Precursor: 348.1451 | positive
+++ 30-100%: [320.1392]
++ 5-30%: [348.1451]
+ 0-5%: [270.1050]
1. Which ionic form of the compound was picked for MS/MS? [M+H]+
2. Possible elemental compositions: C11H27ClFN5S2 (-0.6 ppm), C19H17N5O2 (-1.2 ppm), C14H17F4N5O (+2.6 ppm), C13H22ClF4N3O (-2.7 ppm); 33 CHNOPSFCl formulas within 5 ppm
3. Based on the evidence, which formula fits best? C19H17N5O2
4. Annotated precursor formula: C19H18N5O2+
5. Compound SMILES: COc1cc2ncc(-c3nnnn3-c3ccccc3)c(C)c2cc1OC
6. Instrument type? Orbitrap ID-X
7. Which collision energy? 15% (normalized)
